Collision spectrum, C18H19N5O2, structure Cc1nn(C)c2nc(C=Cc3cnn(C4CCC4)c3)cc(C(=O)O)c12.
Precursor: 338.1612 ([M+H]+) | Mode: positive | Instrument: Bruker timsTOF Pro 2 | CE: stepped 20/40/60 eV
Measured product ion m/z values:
223.095(0.026),
238.110(0.036),
239.097(0.025),
264.125(0.025),
284.115(0.096),
296.115(0.022),
310.131(0.180),
338.163(1.000)
Ion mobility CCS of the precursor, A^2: 192.4
